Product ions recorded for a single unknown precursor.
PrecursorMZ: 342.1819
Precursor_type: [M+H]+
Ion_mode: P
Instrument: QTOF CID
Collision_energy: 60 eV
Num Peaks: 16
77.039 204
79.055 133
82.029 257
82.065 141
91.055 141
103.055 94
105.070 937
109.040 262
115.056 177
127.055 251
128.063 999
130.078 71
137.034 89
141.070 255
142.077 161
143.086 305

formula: C19H23N3O3
smiles: COc1cc(C(=O)N2CCC(Cc3ccccc3CO)CC2)ncn1
